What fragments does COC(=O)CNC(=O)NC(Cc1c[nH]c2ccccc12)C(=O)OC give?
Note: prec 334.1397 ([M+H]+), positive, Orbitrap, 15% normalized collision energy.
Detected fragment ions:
245.092;0.45  219.113;0.63  202.086;0.80  159.092;0.08  157.061;0.07  115.087;0.06  90.055;1.00
